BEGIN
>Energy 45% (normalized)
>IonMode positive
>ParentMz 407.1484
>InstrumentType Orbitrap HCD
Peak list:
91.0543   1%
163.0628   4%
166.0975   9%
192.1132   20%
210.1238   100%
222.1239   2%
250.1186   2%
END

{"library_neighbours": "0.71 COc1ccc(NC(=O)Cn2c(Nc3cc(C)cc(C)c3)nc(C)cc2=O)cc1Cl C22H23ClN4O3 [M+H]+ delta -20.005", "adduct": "[M+H]+", "neutral_mass": "406.1408", "candidate_formulas": "C19H23ClN4O4 (+0.8 ppm), C13H15F5N10 (+2.4 ppm), C22H22ClF3N2 (-3.0 ppm), C13H32ClN4O2PS2 (+4.5 ppm); 85 CHNOPSFCl formulas within 5 ppm", "formula": "C19H23ClN4O4", "name": "N-(3-CHLORO-4-METHOXYPHENYL)-2-[4-ETHYL-2-(MORPHOLIN-4-YL)-6-OXO-1,6-DIHYDROPYRIMIDIN-1-YL]ACETAMIDE", "smiles": "CCc1cc(=O)n(CC(=O)Nc2ccc(OC)c(Cl)c2)c(N2CCOCC2)n1"}
